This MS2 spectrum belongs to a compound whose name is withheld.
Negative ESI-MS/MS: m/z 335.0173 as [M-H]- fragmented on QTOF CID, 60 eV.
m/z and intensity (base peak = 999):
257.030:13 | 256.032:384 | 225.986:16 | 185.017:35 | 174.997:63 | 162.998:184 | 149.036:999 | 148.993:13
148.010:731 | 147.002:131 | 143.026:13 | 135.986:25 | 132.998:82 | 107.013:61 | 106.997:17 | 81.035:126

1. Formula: C14H12N2O4S2
2. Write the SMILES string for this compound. Cc1ccc(C(=O)Nc2nc3ccc(S(C)(=O)=O)cc3s2)o1
